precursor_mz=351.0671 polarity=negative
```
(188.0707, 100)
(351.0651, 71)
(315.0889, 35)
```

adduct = [M+Cl]-
formula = C17H17ClN2O2
smiles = N(C(=O)NCC1(O)CCc2ccccc21)c1ccccc1Cl
instrument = Orbitrap ID-X
collision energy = NCE 15/20/60 merged
